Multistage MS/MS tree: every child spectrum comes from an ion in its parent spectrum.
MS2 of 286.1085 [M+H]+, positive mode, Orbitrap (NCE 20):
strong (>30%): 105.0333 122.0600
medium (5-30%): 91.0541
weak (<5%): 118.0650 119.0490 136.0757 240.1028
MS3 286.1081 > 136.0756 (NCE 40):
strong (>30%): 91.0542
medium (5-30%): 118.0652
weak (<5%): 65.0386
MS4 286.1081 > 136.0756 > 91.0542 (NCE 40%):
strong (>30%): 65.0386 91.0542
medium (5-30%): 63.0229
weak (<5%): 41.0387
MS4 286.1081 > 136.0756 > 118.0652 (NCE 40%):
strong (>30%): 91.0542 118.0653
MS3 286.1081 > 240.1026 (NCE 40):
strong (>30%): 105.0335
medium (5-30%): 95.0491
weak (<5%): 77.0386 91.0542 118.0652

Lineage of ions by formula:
C16H16NO4+ -(C8H6O3)-> C8H10NO+ -(CH3NO)-> C7H7+
C16H16NO4+ -(C8H6O3)-> C8H10NO+ -(H2O)-> C8H8N+
C16H16NO4+ -(CH2O2)-> C15H14NO2+
1. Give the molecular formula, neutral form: C16H15NO4
2. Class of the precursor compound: Benzenoids > Benzene and substituted derivatives > Benzoic acids and derivatives
3. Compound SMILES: O=C(NC(c1ccccc1)C(O)C(=O)O)c1ccccc1
